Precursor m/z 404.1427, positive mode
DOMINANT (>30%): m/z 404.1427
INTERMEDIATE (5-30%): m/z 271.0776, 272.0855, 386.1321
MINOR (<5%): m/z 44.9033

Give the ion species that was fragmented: [M+H]+
Monoisotopic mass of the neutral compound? 403.1354
Which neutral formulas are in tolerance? C23H21N3O2S (-0.1 ppm), C22H23ClFNO3 (+0.9 ppm), C14H22ClN7O5 (-4.1 ppm), C16H23F5NO3P (+4.6 ppm); 77 CHNOPSFCl formulas within 5 ppm
Which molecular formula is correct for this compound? C23H21N3O2S
Fragment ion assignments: 386.1321 C23H20N3OS+; 272.0855 C14H14N3OS+
Neutral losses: H2O (water) to 386.1321
Key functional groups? amide; methoxy; benzene ring; pyridine; thiazole
Elucidated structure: COc1ccc2nc(N(Cc3ccncc3)C(=O)CCc3ccccc3)sc2c1
Instrument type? Orbitrap ID-X
Energy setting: 20% (normalized)
